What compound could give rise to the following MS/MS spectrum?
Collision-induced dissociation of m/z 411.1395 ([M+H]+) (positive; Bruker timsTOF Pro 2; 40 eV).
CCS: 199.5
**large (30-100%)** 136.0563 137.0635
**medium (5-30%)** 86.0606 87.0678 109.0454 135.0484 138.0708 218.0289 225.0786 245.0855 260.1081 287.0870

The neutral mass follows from [M+H]+ as 411.1395 - 1.0073 = 410.1322 Da.
10 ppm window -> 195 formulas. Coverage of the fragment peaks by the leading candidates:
C19H21ClF2N4O2 +0.3 ppm, 100%
C20H19FN6OS -0.7 ppm, 100%
C14H18F4N6O4 -0.8 ppm, 100%
C19H23FN2O5S +2.6 ppm, 100%
Explained-intensity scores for C19H23FN2O5S and C14H18F4N6O4 are indistinguishable; the molecular formula is C19H23FN2O5S (+2.6 ppm, RDBE 9).
Going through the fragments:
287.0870 C12H16FN2O3S+, loss of C7H8O2
260.1081 C15H15FNO2+, loss of C4H9NO3S
218.0289 C8H9FNO3S+, loss of C11H15NO2
138.0708 C8H9FN+, loss of C11H15NO5S
136.0563 C8H7FN+, loss of C11H17NO5S
109.0454 C7H6F+, loss of C12H18N2O5S; fluorobenzyl
86.0606 C4H8NO+, loss of C15H16FNO4S
Product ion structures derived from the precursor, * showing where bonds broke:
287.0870 *CCNc1ccc(F)c(S(=O)(=O)N2CCOCC2)c1
260.1081 *c1cc(NCCOc2ccc(OC)cc2)ccc1F
218.0289 *OCCNc1ccc(F)c(S(*)(=O)=O)c1
138.0708 *CCNc1ccc(F)c(*)c1
Annotation: COc1ccc(OCCNc2ccc(F)c(S(=O)(=O)N3CCOCC3)c2)cc1, C19H23FN2O5S
